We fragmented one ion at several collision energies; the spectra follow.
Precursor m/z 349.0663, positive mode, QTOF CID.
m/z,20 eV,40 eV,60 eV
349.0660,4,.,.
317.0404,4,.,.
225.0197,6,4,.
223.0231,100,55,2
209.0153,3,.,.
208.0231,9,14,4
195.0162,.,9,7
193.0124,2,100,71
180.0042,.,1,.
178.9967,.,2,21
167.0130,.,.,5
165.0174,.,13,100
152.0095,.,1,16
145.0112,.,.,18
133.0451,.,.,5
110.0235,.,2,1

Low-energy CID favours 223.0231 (C11H8FO2S+), whereas high-energy CID favours 165.0174 (C9H6FS+).
Adduct	[M+H]+
Fragments	223.0231 C11H8FO2S+, 208.0231 C10H7FNOS+, 193.0124 C10H6FOS+, 178.9967 C9H4FOS+, 165.0174 C9H6FS+, 152.0095 C8H5FS+
Formula	C16H13FN2O4S
Smiles	COC(=O)c1sc2cccc(F)c2c1CNC(=O)Cc1ccon1
